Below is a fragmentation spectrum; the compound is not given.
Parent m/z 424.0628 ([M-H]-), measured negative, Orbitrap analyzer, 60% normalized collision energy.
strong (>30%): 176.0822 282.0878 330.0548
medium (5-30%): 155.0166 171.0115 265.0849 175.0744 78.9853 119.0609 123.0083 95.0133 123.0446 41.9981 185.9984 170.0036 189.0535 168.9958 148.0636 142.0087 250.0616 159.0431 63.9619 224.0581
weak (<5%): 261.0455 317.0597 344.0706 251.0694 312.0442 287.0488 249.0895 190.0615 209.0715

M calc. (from [M-H]-): 424.0628 + 1.0073 = 425.0701 Da
5 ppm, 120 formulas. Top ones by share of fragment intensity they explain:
C11H20N7O5PS2 -1.0 ppm, 99%
C18H12FN7O3S -1.3 ppm, 98%
C12H20ClN7O4S2 -1.4 ppm, 97%
C17H19N3O6S2 -3.4 ppm, 100%
Result: C17H19N3O6S2 (-3.4 ppm, RDBE 10). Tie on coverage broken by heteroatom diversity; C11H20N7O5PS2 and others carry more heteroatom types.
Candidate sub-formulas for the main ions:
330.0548 C15H12N3O4S-, loss of C2H6O2S
176.0822 C9H10N3O-, loss of C8H8O5S2
175.0744 C9H9N3O-, loss of C8H9O5S2
171.0115 C7H7O3S-, loss of C10H11N3O3S
155.0166 C7H7O2S-, loss of C10H11N3O4S
119.0609 C7H7N2-, loss of C10H11NO6S2
78.9853 CH3O2S-, loss of C16H15N3O4S
Pieces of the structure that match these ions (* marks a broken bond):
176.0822 *Nc1ccc2c(c1)CN(C)C(=O)N2
175.0744 *Nc1ccc2c(c1)CN(C)C(=O)N2
155.0166 *c1ccc(S(C)(=O)=O)cc1*
78.9853 *S(C)(=O)=O
Assigned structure COc1ccc(S(C)(=O)=O)cc1S(=O)(=O)Nc1ccc2c(c1)CN(C)C(=O)N2; molecular formula C17H19N3O6S2.
